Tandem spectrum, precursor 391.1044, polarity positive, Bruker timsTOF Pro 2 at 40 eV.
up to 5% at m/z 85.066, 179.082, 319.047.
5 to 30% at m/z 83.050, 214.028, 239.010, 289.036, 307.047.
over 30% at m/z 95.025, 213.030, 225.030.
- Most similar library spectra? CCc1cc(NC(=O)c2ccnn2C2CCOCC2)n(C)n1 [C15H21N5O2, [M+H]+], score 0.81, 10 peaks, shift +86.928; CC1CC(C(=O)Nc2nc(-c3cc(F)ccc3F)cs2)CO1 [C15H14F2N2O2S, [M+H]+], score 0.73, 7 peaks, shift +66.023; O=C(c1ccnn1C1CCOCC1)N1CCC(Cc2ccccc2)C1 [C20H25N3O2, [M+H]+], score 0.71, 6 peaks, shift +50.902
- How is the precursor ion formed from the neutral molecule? [M+H]+
- Possible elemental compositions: C13H14N10O3S (0.0 ppm), C20H14N4O5 (+1.8 ppm), C18H16F2N4O2S (+2.4 ppm), C9H18Cl2F2N10O (-10.0 ppm); 180 CHNOPSFCl formulas within 10 ppm
- Anyone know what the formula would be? C18H16F2N4O2S
- Which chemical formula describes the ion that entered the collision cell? C18H17F2N4O2S+
- Which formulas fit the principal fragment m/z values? 307.047 C13H9F2N4OS+; 289.036 C13H7F2N4S+; 239.010 C10H5F2N2OS+; 213.030 C9H7F2N2S+; 83.050 C5H7O+
- Structure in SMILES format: O=C(Nc1nc(-c2c(F)cccc2F)cs1)c1ccn(C2CCOCC2)n1
